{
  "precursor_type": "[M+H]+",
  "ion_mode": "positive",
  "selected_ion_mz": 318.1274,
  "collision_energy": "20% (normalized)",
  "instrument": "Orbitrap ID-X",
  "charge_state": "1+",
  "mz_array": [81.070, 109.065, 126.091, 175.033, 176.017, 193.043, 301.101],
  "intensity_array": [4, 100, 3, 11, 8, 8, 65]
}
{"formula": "C16H19N3O2S", "smiles": "NC(=O)C1CCCCC1NC(=O)Cc1nsc2ccccc12"}
